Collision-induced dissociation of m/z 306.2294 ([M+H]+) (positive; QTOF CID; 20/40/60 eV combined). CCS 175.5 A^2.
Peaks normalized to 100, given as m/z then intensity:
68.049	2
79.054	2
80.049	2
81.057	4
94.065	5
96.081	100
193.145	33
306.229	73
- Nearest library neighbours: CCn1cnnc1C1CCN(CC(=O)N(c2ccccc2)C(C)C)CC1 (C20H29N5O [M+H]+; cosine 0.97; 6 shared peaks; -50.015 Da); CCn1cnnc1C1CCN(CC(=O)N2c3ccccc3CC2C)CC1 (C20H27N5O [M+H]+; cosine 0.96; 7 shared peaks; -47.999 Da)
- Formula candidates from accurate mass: C16H27N5O (+1.8 ppm), C14H32N3O2P (-3.6 ppm), C15H32ClN3O (-4.2 ppm); 7 CHNOPSFCl formulas within 10 ppm
- Empirical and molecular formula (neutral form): C16H27N5O
- Determine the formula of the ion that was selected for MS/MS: C16H28N5O+
- SMILES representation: CCn1cnnc1C1CCN(CC(=O)N2CCCCC2)CC1
